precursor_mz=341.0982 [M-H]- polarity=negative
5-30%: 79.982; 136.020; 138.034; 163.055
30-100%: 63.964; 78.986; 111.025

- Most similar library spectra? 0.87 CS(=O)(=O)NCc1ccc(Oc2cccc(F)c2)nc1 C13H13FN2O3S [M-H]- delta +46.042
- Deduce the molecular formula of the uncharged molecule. C15H19FN2O4S
- Write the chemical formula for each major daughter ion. 111.025 C6H4FO-; 78.986 CH3O2S-; 63.964 O2S-
- Connectivity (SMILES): O=C(NC1CCS(=O)(=O)C1)NC1CCCOc2ccc(F)cc21
- MS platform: Bruker timsTOF Pro 2
- Collision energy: 60 eV
- CCS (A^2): 180.6
